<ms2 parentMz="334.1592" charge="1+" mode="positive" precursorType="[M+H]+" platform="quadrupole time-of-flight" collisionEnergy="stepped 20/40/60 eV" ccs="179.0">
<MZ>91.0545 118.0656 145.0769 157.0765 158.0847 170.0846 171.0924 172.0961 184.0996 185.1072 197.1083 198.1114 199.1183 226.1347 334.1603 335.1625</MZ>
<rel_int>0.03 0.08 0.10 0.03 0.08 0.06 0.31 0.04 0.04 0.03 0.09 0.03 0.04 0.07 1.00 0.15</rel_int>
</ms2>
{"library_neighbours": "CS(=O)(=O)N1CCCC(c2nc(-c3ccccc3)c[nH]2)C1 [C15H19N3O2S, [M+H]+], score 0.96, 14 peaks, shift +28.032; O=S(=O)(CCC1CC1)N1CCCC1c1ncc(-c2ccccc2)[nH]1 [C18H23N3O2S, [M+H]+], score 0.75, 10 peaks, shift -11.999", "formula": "C17H23N3O2S", "groups": "sulfonamide, benzene ring, piperidine, imidazole", "smiles": "CCCS(=O)(=O)N1CCCC(c2nc(-c3ccccc3)c[nH]2)C1"}
